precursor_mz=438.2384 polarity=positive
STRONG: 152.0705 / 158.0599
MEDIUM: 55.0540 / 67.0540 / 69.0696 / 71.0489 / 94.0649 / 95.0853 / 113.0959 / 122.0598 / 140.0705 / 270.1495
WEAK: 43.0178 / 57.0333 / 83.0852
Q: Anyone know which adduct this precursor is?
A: [M+H]+
Q: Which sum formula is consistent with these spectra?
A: C25H31N3O4
Q: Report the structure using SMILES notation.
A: COc1cc(C)[nH]c(=O)c1CNC(=O)c1c(C)n(C(C)C2CCOCC2)c2ccccc12
Q: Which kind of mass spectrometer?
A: Orbitrap ID-X
Q: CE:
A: 60% (normalized)
